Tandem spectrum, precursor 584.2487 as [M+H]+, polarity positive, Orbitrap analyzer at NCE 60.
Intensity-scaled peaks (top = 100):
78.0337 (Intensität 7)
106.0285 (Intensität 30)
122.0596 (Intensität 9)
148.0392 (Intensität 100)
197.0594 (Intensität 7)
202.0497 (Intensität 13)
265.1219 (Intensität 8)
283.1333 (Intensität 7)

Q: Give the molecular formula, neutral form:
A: C31H37NO10
Q: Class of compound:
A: Hydroxysteroids
Q: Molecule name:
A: Pyripyropene A
Q: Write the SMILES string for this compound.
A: CC(=O)OCC1(C)C(OC(C)=O)CCC2(C)C1CC(OC(C)=O)C1(C)Oc3cc(-c4cccnc4)oc(=O)c3C(O)C21
